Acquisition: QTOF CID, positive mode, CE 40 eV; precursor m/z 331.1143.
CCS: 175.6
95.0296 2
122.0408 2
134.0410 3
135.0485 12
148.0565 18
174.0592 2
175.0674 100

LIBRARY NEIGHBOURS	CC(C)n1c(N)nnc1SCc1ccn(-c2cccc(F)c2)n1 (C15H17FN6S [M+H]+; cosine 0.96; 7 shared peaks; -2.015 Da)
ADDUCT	[M+H]+
NEUTRAL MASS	330.1063
FORMULA	C15H15FN6S
RDBE	11
SMILES	C=CCn1c(N)nnc1SCc1ccn(-c2ccc(F)cc2)n1
